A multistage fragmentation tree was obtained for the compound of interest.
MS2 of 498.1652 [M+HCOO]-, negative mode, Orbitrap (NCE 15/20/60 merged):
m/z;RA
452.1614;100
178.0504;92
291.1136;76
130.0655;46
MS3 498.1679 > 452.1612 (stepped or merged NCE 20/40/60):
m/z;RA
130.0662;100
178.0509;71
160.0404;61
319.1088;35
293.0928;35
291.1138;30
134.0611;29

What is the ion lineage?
C28H24N3O6- -(CH2O2)-> C27H22N3O4-
Which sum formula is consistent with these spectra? C27H23N3O4. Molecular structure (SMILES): Cc1ccccc1NC(=O)C1CCc2ccccc2N1C(=O)c1ccc2c(c1)C(=O)N(C)C2=O.
